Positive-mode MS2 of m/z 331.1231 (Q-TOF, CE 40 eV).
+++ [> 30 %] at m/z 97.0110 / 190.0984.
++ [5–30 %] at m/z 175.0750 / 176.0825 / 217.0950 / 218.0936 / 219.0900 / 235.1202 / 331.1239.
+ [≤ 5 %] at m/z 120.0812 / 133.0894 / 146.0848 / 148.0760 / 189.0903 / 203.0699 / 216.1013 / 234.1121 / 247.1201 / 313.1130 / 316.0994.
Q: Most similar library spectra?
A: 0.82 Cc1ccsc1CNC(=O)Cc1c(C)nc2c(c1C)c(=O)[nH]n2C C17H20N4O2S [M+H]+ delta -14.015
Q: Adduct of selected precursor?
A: [M+H]+
Q: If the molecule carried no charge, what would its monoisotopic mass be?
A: 330.1150
Q: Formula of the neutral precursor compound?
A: C16H18N4O2S
Q: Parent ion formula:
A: C16H19N4O2S+
Q: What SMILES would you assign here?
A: Cc1nc2c(c(C)c1CC(=O)NCc1cccs1)c(=O)[nH]n2C
